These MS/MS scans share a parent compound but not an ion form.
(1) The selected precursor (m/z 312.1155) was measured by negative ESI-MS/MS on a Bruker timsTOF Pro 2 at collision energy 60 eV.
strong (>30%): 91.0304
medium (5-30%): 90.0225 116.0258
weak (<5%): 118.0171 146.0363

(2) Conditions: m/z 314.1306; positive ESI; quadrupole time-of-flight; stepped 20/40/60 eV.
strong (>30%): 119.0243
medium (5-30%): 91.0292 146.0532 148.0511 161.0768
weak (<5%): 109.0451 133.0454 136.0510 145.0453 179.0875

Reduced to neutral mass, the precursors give 313.1228 from 312.1155 as [M-H]-; 313.1233 from 314.1306 as [M+H]+.
Question: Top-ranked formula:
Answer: C17H16FN3O2
Question: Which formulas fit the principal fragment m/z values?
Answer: from the [M-H]- precursor, 118.0171 C6H2N2O-, 116.0258 C6H2N3-, 91.0304 C5H3N2-, 90.0225 C5H2N2-
Question: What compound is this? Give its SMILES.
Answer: N#Cc1cc(C(=O)NCC2CCOC2c2ccc(F)cc2)c[nH]1
